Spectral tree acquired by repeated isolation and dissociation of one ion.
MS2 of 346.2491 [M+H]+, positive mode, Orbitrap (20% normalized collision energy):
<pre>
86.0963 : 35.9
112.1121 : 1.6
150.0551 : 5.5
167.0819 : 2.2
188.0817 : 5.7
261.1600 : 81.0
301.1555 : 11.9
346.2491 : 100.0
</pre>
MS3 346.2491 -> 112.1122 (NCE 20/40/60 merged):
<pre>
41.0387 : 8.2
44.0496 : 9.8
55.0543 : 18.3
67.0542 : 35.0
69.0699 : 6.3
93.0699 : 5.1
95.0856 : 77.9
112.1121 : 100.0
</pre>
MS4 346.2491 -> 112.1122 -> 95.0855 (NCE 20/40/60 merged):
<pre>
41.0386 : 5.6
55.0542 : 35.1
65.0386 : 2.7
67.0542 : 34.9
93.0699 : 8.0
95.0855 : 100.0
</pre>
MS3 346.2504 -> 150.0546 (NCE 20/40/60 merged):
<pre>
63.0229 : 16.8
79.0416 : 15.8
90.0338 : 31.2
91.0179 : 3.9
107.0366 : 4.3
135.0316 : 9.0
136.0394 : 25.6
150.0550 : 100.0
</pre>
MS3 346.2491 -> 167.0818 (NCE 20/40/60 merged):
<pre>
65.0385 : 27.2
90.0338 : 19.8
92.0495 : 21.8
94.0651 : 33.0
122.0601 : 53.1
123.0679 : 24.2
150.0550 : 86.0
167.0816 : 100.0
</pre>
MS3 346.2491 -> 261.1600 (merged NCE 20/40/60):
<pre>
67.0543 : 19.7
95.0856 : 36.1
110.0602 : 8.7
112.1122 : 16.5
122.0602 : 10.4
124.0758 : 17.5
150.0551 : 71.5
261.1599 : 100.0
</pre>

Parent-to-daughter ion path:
C20H32N3O2+ -(C13H18N2O2)-> C7H14N+ -(H3N)-> C7H11+
C20H32N3O2+ -(C12H24N2)-> C8H8NO2+
C20H32N3O2+ -(C12H21N)-> C8H11N2O2+
C20H32N3O2+ -(C5H11N)-> C15H21N2O2+
FORMULA	C20H31N3O2
SMILES	COc1ccc(CC(=O)NCC2(N3CCCCC3)CCCCC2)nc1
